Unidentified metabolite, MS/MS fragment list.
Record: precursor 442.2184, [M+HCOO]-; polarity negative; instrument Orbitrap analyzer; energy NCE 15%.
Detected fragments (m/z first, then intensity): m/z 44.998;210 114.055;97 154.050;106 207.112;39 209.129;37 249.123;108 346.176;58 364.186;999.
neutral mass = 397.2213
precursor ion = C20H32N3O8-
fragments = 364.186 C18H26N3O5-; 346.176 C18H24N3O4-; 249.123 C13H17N2O3-; 209.129 C11H17N2O2-; 207.112 C11H15N2O2-; 154.050 C7H8NO3-; 114.055 C5H8NO2-; 44.998 CHO2-
formula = C19H31N3O6
class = Amino acids, peptides, and analogues
smiles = CCCNC(=O)C1OC1C(=O)NC(C(=O)N1CCCC1C(=O)OC)C(C)CC
